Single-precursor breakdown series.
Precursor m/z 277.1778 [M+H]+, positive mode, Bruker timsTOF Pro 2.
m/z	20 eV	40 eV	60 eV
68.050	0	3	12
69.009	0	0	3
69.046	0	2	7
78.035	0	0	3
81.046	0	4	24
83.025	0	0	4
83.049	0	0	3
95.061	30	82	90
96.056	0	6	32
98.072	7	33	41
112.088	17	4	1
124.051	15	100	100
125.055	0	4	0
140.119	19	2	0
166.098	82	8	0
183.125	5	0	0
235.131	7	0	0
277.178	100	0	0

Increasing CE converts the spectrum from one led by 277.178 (C13H21N6O+) to one led by 124.051 (C5H6N3O+).
Formula	C13H20N6O
Smiles	Cc1cc(NC(=O)NCCc2cn[nH]c2)nn1C(C)C
